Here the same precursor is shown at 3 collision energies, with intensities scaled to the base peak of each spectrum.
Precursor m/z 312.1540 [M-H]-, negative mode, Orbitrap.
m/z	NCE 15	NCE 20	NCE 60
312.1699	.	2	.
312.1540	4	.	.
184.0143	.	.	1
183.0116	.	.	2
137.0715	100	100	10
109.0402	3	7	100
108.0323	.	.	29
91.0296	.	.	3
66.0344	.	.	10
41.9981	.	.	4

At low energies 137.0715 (C7H9N2O-) dominates the spectrum; 109.0402 (C5H5N2O-) does so at high energies.
fragments	137.0715 C7H9N2O-, 109.0402 C5H5N2O-, 108.0323 C5H4N2O-
formula	C15H21F2N3O2
smiles	CCOc1cccc(NC(=O)NC2(C)CCC(F)(F)CC2)n1
